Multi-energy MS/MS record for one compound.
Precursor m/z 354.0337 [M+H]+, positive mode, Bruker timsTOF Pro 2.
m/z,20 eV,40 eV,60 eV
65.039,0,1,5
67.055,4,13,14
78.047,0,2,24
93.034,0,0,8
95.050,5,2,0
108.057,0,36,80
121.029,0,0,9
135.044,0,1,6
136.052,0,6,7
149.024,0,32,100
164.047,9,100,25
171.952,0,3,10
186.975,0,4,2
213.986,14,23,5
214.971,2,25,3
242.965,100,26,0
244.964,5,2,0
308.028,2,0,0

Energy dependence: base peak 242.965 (C9H8BrO3+) at low CE -> 149.024 (C8H5O3+) at high CE.
Chemical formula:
C15H16BrNO4
Compound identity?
2-(3-bromo-4-methoxyphenyl)-2-[(cyclopent-3-en-1-yl)formamido]acetic acid
Can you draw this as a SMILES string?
COc1ccc(C(NC(=O)C2CC=CC2)C(=O)O)cc1Br
